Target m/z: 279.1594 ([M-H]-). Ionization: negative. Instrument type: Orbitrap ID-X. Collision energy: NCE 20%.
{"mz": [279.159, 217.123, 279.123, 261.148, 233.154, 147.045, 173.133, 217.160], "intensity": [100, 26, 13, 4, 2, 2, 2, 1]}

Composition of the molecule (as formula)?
C16H24O4
Exercise: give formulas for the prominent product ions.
261.148 C16H21O3-, 217.123 C14H17O2-
